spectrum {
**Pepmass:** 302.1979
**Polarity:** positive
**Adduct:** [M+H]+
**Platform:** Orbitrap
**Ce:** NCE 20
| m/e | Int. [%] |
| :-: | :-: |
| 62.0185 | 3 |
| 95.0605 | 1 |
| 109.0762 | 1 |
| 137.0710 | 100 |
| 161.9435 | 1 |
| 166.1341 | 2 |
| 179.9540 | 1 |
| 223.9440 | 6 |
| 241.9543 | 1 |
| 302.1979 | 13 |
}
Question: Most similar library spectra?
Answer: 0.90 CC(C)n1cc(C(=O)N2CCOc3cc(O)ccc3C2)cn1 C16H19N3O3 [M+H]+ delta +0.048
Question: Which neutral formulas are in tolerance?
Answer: C16H23N5O (+1.2 ppm), C13H24FN5O2 (-2.6 ppm), C14H28N3O2P (-4.3 ppm); 6 CHNOPSFCl formulas within 5 ppm
Question: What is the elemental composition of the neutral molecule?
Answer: C16H23N5O
Question: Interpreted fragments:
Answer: 137.0710 C7H9N2O+
Question: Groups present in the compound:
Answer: amide, piperidine, pyrazole
Question: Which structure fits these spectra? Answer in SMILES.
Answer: Cc1cc(C2CCN(C(=O)CCc3ccn(C)n3)CC2)n[nH]1
